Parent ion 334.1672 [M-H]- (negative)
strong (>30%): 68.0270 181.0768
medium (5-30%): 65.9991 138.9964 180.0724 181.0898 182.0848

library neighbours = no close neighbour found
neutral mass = 335.1746
candidate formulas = C15H26FNO6 (+0.2 ppm), C19H21N5O (-0.4 ppm), C11H23ClFN9 (-1.3 ppm), C13H25F4NO4 (+7.5 ppm), C9H24F3N7OS (+8.8 ppm); 26 CHNOPSFCl formulas within 10 ppm
formula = C19H21N5O
smiles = CN(c1ccccc1)c1ccccc1NC(=O)CCCn1cncn1
instrument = Bruker timsTOF Pro 2
collision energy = 60 eV
ccs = 180.0
